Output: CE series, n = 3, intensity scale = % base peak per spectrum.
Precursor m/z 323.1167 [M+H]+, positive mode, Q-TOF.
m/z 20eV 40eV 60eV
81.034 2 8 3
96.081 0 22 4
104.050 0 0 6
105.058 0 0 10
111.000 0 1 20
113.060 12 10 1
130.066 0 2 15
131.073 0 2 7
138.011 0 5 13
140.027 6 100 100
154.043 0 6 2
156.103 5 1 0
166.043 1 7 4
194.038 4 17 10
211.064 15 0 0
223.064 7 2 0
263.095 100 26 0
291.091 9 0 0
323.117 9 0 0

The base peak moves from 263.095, C14H16ClN2O+, at the lowest energy to 140.027, C7H7ClN+, at the highest.
1. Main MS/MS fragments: 263.095 C14H16ClN2O+; 211.064 C10H12ClN2O+; 194.038 C10H9ClNO+; 140.027 C7H7ClN+; 138.011 C7H5ClN+; 130.066 C9H8N+; 113.060 C6H9O2+; 111.000 C6H4Cl+
2. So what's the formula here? C16H19ClN2O3
3. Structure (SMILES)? N1(c2cccc(Cl)c2)CCC(NC(C(=O)OC)C2CC2)C1=O
